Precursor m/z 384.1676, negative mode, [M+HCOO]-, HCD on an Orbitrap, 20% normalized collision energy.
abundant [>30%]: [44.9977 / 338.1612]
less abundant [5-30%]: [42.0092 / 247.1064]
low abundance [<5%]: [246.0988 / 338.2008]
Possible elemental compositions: C18H21N5O2 (-0.4 ppm), C13H24F3N5S (-3.1 ppm), C15H27F2NO3S (+4.2 ppm); 16 CHNOPSFCl formulas within 5 ppm. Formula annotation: C18H21N5O2. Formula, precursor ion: C19H22N5O4-. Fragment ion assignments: 338.1612 C18H20N5O2-. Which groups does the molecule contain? benzene ring. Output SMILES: CCOc1cc(CNc2nnnn2C)ccc1OCc1ccccc1.
